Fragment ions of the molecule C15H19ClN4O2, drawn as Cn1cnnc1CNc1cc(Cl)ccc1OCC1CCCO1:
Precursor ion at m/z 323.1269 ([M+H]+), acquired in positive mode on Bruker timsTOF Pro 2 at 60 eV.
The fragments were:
m/z 84.057 (I=100) C3H6N3+,
m/z 93.034 (I=18) C6H5O+,
m/z 93.058 (I=24),
m/z 94.042 (I=16),
m/z 99.000 (I=18) C5H4Cl+,
m/z 111.000 (I=45) C6H4Cl+,
m/z 121.053 (I=9),
m/z 128.027 (I=35) C6H7ClN+,
m/z 129.011 (I=49) C6H6ClO+,
m/z 154.006 (I=19) C7H5ClNO+,
m/z 156.022 (I=35) C7H7ClNO+,
m/z 160.077 (I=9) C10H10NO+
